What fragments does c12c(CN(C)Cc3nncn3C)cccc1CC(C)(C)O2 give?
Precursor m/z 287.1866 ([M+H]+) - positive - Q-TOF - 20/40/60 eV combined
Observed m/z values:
91.0552,15%
105.0709,4%
119.0502,23%
161.0974,100%
204.1387,16%
287.1874,7%
Collision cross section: 166.0
